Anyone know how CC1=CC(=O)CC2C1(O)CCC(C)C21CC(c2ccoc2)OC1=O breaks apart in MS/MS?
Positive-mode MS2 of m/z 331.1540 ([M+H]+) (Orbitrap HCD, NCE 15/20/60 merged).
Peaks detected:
331.154   307
313.144   351
285.149   161
267.138   481
245.117   208
217.123   1000
199.112   292
184.088   299
179.071   119
121.065   382
105.070   128
81.033   78
